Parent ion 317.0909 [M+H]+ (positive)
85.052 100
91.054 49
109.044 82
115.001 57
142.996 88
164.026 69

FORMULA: C14H13ClN6O
FRAGMENTS: 164.026 C9H7ClN+
SMILES: O=C(CCn1cnnn1)Nc1cc(-n2cccc2)ccc1Cl
INSTRUMENT: Orbitrap ID-X
COLLISION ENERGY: NCE 60%
